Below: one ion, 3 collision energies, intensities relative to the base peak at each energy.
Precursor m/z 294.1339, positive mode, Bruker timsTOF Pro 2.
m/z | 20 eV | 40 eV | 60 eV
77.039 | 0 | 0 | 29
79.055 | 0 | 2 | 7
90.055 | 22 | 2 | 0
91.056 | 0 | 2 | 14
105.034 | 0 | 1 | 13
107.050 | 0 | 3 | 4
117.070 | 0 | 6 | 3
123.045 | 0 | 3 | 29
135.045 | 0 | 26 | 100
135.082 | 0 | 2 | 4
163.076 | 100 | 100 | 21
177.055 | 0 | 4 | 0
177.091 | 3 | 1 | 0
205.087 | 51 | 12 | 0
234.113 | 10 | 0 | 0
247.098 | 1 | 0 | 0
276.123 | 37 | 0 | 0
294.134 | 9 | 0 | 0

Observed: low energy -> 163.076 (C10H11O2+) base peak; high energy -> 135.045 (C8H7O2+) base peak.
Which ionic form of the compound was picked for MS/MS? [M+H]+
Fragment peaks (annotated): 276.123 C15H18NO4+; 234.113 C13H16NO3+; 205.087 C12H13O3+; 163.076 C10H11O2+; 135.045 C8H7O2+; 123.045 C7H7O2+; 105.034 C7H5O+; 91.056 C7H7+
Top-ranked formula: C15H19NO5
Proposed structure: O=C(O)CCNC(=O)CCc1ccc2c(c1)OCCCO2
